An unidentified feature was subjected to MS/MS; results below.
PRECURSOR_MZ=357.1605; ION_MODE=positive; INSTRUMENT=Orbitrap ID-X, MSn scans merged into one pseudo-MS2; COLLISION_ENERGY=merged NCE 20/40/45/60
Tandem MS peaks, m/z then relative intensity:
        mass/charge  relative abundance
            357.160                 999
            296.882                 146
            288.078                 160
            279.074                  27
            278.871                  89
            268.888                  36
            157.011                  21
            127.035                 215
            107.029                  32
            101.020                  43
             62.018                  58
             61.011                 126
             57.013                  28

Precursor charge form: [M+Na]+. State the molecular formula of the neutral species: C18H26N2O2S. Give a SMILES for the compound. CCCCN(CCCC)C(=O)CCn1c(=O)sc2ccccc21.
